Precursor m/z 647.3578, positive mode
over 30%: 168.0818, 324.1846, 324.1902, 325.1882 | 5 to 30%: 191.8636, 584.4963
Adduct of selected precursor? [2M+H]+. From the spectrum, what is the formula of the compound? C18H21N5O. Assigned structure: CC(C)c1nnc2n1CCN(C(=O)c1cccc3cc[nH]c13)C2C. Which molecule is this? 7-[8-methyl-3-(propan-2-yl)-5H,6H,7H,8H-[1,2,4]triazolo[4,3-a]pyrazine-7-carbonyl]-1H-indole. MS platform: Bruker timsTOF Pro 2. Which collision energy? stepped 20/60 eV. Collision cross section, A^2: 241.7.
